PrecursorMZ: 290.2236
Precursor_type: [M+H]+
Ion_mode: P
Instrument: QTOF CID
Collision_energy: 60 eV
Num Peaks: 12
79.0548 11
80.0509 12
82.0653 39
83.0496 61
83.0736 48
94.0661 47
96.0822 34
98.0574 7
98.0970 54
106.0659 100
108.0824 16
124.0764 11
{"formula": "C17H27N3O", "smiles": "CCCN(CCc1ccccn1)C(=O)C1CN(C)CC1C"}
